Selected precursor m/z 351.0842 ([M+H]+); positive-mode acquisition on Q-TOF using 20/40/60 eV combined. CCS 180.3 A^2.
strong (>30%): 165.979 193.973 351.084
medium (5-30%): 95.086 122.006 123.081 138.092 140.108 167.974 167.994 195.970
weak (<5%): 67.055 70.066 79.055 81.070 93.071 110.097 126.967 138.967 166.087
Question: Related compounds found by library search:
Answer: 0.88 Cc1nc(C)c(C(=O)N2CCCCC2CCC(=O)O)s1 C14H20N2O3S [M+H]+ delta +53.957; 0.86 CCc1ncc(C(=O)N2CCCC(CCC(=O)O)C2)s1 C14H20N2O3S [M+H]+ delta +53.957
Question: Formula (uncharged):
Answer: C16H18N2O3S2
Question: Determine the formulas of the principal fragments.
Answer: 193.973 C8H4NOS2+; 167.994 C7H6NS2+; 165.979 C7H4NS2+; 140.108 C8H14NO+; 138.092 C8H12NO+
Question: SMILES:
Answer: O=C(O)CCC1CCCCN1C(=O)c1cnc(-c2cccs2)s1
